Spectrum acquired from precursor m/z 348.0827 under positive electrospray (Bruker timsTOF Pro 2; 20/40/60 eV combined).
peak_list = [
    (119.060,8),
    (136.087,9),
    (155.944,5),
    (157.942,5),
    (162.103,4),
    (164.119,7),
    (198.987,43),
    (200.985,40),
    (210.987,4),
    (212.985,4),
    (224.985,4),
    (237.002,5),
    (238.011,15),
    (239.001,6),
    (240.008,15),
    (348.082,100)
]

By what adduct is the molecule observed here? [M+H]+
Theoretical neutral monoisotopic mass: 347.0746
Which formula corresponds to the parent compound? C15H18BrN5
What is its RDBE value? 9
Report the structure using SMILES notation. n1(C2CC2)cnnc1C1CCCN(c2cncc(Br)c2)C1
